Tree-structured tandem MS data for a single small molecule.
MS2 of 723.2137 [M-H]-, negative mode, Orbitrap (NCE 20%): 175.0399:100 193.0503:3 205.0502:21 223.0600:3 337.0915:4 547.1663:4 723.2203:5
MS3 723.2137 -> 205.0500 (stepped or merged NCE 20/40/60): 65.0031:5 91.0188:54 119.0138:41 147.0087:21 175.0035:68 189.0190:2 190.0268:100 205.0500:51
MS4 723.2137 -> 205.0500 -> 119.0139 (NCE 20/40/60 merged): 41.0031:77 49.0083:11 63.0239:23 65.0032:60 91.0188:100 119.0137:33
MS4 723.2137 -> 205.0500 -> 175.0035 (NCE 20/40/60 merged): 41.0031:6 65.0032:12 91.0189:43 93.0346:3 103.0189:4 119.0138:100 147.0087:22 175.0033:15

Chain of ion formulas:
C33H39O18- -(C22H30O14)-> C11H9O4- -(C4H6O2)-> C7H3O2-
C33H39O18- -(C22H30O14)-> C11H9O4- -(C2H6)-> C9H3O4-
{"formula": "C33H40O18", "class": "Cinnamic acids and derivatives / Hydroxycinnamic acids and derivatives", "np_class": "Shikimates and Phenylpropanoids > Phenylpropanoids (C6-C3) > Cinnamic acids and derivatives", "smiles": "COc1cc(C=CC(=O)OC2C(OC(=O)C=Cc3cc(OC)c(O)c(OC)c3)OC(COC3OC(CO)C(O)C(O)C3O)C(O)C2O)ccc1O", "name": "1-Sinapoyl-2-feruloylgentiobiose", "reported_from": "Brassica oleracea"}
